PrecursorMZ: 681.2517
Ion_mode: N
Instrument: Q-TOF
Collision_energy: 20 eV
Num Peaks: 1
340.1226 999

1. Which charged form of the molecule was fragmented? [2M-H]-
2. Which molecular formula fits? C16H23NO5S
3. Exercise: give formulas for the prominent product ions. 340.1226 C16H22NO5S-
4. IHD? 6
